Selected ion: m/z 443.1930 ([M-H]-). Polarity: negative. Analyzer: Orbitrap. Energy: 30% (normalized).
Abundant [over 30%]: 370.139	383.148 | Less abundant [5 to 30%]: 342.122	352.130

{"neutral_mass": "444.2009", "formula": "C22H28N4O6", "class": "Benzenoids > Anthracenes > Anthraquinones", "smiles": "O=C1c2c(O)ccc(O)c2C(=O)c2c(NCCNCCO)ccc(NCCNCCO)c21", "name": "mitoxantrone"}
